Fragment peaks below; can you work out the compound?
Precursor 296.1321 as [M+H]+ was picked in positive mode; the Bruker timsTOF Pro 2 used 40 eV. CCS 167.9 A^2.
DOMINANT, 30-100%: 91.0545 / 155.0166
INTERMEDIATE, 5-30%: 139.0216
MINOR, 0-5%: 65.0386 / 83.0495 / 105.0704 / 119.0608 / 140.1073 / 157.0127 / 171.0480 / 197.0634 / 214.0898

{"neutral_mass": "295.1242", "fragments": "155.0166 C7H7O2S+; 139.0216 C7H7OS+; 91.0545 C7H7+", "formula": "C15H21NO3S", "smiles": "Cc1ccc(S(=O)(=O)CC(C)NC(=O)CC2CC2)cc1"}
